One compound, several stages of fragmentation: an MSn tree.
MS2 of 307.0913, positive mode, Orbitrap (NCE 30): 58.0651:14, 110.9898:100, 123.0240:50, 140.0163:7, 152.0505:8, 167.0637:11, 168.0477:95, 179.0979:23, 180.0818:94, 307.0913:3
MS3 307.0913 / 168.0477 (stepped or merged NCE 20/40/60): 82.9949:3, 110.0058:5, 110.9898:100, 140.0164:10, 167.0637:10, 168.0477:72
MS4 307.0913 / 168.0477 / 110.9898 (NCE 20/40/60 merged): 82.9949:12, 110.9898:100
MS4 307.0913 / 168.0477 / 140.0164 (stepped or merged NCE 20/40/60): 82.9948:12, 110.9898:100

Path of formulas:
C15H16FN2O2S+, minus C7H6FNO gives C8H10NOS+, minus C3H7N gives C5H3OS+
C15H16FN2O2S+, minus C7H6FNO gives C8H10NOS+, minus C2H4 gives C6H6NOS+
ADDUCT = [M+H]+
FORMULA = C15H15FN2O2S
SMILES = O=C(NCCCNC(=O)c1ccccc1F)c1cccs1
